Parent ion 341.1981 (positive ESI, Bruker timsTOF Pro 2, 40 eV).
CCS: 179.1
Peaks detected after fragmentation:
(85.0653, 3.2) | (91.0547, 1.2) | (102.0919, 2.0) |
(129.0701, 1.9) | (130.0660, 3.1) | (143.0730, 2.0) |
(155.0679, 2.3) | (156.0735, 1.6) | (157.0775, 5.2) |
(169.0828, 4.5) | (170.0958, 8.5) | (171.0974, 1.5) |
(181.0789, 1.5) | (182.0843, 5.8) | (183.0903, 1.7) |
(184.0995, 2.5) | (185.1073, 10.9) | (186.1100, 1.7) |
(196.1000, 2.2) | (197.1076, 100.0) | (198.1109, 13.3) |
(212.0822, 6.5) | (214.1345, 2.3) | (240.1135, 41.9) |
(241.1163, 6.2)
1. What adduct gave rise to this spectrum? [M+H]+
2. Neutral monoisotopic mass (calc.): 340.1899
3. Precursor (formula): C19H25N4O2+
4. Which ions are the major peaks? 240.1135 C14H14N3O+; 197.1076 C13H13N2+; 185.1073 C12H13N2+
5. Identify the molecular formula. C19H24N4O2
6. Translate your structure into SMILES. C1(NC(=O)NCc2ccc(-n3ccc(C4CC4)n3)cc2)CCCOC1
7. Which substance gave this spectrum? 3-{[4-(3-cyclopropyl-1H-pyrazol-1-yl)phenyl]methyl}-1-[(3S)-oxan-3-yl]urea
